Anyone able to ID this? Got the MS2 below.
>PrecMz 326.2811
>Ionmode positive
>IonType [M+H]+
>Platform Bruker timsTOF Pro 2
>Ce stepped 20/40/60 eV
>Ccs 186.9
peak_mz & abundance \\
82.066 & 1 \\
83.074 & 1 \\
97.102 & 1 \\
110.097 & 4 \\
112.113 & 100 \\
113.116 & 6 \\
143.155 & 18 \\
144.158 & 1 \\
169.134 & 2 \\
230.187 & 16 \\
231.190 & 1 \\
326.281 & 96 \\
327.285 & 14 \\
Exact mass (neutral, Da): 325.2729. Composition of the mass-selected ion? C18H36N3O2+. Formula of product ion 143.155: C8H19N2+. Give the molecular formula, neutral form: C18H35N3O2. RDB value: 3. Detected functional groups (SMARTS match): tertiary amine, urea, piperidine. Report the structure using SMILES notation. CC1CCCCC1OCCNC(=O)N(C)CC1CCN(C)CC1.
